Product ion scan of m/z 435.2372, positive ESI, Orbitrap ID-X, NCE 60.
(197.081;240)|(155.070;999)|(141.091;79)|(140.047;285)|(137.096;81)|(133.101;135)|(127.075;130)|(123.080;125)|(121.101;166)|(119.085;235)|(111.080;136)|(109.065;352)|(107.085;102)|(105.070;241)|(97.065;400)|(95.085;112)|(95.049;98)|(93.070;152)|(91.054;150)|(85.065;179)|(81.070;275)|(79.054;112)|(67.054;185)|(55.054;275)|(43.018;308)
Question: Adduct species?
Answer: [M+H]+
Question: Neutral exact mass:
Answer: 434.2305
Question: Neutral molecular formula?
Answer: C24H34O7
Question: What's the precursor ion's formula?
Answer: C24H35O7+
Question: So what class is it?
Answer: Fatty alcohols
Question: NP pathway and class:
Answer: Polyketides; Linear polyketides; Open-chain polyketides
Question: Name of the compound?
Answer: Verrucosidinol
Question: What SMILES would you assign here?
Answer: COc1c(C)c(C(C)(O)C(O)C(C)=CC(C)=CC2(C)OC(C)C3(C)OC23)oc(=O)c1C
Question: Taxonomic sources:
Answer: Penicillium aurantiogriseum
